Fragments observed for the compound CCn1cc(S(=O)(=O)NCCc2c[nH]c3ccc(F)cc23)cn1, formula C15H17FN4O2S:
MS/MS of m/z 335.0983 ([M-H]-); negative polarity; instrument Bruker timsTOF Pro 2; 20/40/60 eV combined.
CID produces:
335.098; I=0.51 | 174.035; I=1.00 | 117.985; I=0.03 | 95.062; I=0.13 | 77.966; I=0.28
